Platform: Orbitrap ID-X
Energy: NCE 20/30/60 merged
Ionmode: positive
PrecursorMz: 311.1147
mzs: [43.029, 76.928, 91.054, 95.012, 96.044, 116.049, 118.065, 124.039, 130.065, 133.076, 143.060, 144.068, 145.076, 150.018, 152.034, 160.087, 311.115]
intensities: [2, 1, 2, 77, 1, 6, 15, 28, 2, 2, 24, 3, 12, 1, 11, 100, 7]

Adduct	[M+H]+
Neutral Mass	310.1066
Formula	C16H14N4O3
Fragments	160.087 C9H10N3+, 152.034 C7H6NO3+, 145.076 C9H9N2+, 143.060 C9H7N2+, 124.039 C6H6NO2+, 118.065 C8H8N+, 116.049 C8H6N+, 95.012 C5H3O2+
Smiles	O=C(CNC(=O)c1ccco1)NN=Cc1c[nH]c2ccccc12
